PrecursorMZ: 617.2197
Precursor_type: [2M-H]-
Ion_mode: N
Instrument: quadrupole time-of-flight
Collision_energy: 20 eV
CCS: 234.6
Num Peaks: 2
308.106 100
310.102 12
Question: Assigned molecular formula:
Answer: C16H20ClNO3
